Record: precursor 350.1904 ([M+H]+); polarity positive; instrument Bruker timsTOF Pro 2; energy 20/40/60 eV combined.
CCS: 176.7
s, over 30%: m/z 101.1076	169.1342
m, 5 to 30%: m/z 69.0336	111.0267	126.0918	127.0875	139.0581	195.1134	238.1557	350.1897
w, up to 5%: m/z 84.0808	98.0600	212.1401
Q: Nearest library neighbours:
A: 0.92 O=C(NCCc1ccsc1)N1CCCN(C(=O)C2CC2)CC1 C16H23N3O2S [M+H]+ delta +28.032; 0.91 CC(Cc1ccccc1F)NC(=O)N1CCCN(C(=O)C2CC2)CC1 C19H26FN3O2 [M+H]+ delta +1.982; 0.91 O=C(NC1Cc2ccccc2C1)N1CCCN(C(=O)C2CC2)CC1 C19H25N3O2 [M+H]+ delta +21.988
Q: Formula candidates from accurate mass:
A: C26H23N (+0.2 ppm), C18H27N3O2S (+2.1 ppm), C15H26ClF2N5 (-3.9 ppm), C19H28NO3P (+7.0 ppm), C15H31N3O2S2 (-7.6 ppm); 39 CHNOPSFCl formulas within 10 ppm
Q: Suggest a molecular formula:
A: C18H27N3O2S
Q: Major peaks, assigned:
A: 195.1134 C10H15N2O2+; 169.1342 C9H17N2O+; 139.0581 C8H11S+; 127.0875 C6H11N2O+; 126.0918 C7H12NO+; 111.0267 C6H7S+; 101.1076 C5H13N2+; 69.0336 C4H5O+
Q: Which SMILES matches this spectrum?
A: Cc1ccc(CC(C)NC(=O)N2CCCN(C(=O)C3CC3)CC2)s1
